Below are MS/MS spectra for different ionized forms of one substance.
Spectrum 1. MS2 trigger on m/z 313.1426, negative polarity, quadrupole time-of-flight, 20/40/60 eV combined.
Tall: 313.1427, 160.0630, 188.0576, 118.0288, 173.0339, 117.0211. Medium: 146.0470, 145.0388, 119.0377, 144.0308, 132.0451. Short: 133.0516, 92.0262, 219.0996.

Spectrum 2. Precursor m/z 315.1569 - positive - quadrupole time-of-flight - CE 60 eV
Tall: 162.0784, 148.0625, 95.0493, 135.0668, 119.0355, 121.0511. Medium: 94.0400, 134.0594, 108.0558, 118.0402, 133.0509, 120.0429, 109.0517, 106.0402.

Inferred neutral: 314.1499 from 313.1426 as [M-H]-, 314.1496 from 315.1569 as [M+H]+
{"formula": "C15H18N6O2", "fragments": "from the [M+H]+ precursor, 162.0784 C7H8N5+; 148.0625 C6H6N5+; 121.0511 C5H5N4+; 119.0355 C5H3N4+; 95.0493 C6H7O+", "smiles": "Cc1occc1CN(C)C(=O)CN(C)c1ncnc2nc[nH]c12", "name": "N-methyl-2-[methyl(7H-purin-6-yl)amino]-N-[(2-methylfuran-3-yl)methyl]acetamide"}
